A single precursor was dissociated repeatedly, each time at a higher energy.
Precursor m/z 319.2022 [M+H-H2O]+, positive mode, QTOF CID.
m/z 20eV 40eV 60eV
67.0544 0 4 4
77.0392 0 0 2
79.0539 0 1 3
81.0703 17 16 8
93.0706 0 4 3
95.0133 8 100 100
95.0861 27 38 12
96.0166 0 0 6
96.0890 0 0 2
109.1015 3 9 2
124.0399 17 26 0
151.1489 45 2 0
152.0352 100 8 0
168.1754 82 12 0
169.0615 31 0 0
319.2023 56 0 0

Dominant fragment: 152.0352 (C7H6NO3+) at low energy, 95.0133 (C5H3O2+) at high energy.
So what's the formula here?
C18H28N2O4
Name:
N-[(4-tert-butyl-1-hydroxycyclohexyl)methyl]-2-[(furan-3-yl)formamido]acetamide
Molecular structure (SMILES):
CC(C)(C)C1CCC(O)(CNC(=O)CNC(=O)c2ccoc2)CC1
